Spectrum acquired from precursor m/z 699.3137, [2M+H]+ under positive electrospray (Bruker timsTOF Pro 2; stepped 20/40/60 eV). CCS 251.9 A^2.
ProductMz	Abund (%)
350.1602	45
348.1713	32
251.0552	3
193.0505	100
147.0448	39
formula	C18H23NO6
fragments	350.1602 C18H24NO6+; 193.0505 C10H9O4+; 147.0448 C9H7O2+
groups	ester, amide, methoxy, benzene ring, piperidine
smiles	COc1cc(C(=O)OCC(=O)N2CCC(C)CC2)cc2c1OCCO2
name	2-(4-methylpiperidin-1-yl)-2-oxoethyl 8-methoxy-2,3-dihydro-1,4-benzodioxine-6-carboxylate
